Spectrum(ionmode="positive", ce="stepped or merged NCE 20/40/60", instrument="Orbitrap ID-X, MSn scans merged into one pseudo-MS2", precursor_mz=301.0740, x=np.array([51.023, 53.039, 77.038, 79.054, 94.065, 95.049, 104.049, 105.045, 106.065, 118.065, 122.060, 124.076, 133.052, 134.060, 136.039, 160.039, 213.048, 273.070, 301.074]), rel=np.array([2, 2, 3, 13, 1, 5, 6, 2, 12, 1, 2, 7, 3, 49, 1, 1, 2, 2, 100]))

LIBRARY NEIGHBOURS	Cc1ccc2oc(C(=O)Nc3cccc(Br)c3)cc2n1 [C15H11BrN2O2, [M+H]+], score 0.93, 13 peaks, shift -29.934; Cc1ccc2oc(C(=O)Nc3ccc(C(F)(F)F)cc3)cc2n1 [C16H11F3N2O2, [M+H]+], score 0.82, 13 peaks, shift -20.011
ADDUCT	[M+H]+
FORMULA	C16H13ClN2O2
GROUPS	amide, benzene ring, pyridine, furan, aryl chloride
SMILES	Cc1ccc2oc(C(=O)Nc3cccc(Cl)c3C)cc2n1
